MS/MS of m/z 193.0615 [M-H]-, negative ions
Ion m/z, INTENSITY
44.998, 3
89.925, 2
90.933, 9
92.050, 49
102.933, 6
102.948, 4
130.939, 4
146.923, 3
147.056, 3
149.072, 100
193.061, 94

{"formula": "C9H10N2O3", "fragments": "149.072 C8H9N2O-; 147.056 C8H7N2O-; 92.050 C6H6N-", "np_class": "Amino acids and Peptides; Small peptides; Aminoacids", "smiles": "Nc1ccc(C(=O)NCC(=O)O)cc1", "name": "4-Aminohippuric acid", "reported_from": "Daphnia magna", "instrument": "Orbitrap ID-X", "collision_energy": "NCE 20/30/60 merged"}
